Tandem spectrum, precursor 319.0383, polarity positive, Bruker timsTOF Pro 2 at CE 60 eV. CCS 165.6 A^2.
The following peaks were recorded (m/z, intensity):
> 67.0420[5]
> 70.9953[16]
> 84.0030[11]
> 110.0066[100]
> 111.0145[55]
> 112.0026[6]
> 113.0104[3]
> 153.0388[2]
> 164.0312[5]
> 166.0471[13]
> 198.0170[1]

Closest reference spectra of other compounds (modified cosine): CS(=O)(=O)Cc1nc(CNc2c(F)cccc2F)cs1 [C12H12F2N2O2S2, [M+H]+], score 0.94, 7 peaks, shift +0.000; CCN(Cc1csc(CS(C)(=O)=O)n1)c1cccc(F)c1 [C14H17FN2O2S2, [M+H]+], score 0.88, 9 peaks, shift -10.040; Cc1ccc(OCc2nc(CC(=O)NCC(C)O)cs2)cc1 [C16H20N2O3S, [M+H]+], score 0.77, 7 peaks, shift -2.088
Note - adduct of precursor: [M+H]+
Formula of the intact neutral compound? C12H12F2N2O2S2
Q: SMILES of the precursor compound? CS(=O)(=O)Cc1nc(CNc2ccc(F)c(F)c2)cs1
